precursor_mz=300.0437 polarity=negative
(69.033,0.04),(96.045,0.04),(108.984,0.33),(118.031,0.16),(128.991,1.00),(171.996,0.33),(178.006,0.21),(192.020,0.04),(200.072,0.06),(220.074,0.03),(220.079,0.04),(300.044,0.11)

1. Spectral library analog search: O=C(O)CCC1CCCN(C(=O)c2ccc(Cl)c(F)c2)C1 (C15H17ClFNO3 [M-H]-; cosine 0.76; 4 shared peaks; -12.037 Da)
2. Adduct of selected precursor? [M-H]-
3. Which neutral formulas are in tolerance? C15H4FN7 (-0.8 ppm), C9H12ClN7OS (-0.9 ppm), C13H13ClFNO4 (-2.4 ppm); 56 CHNOPSFCl formulas within 10 ppm
4. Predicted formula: C13H13ClFNO4
5. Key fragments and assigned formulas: 178.006 C9H5ClNO-, 128.991 C6H3ClF-, 108.984 C6H2Cl-
6. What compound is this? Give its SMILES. O=C(c1ccc(Cl)cc1F)N1CCC(O)(C(=O)O)CC1
7. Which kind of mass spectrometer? Bruker timsTOF Pro 2
8. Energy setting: 40 eV
9. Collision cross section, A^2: 168.9
